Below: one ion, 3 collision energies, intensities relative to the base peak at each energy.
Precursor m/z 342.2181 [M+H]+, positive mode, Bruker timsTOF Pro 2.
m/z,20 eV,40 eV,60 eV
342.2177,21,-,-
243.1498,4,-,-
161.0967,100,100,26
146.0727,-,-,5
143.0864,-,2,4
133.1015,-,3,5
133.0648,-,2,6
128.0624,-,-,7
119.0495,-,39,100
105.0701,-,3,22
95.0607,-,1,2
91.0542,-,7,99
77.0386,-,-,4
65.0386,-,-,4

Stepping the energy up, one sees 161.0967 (C11H13O+) lose its lead to 119.0495 (C8H7O+).
FORMULA	C20H27N3O2
SMILES	Cn1cc(C2OCCCC2NCc2cccc3c2OC(C)(C)C3)cn1
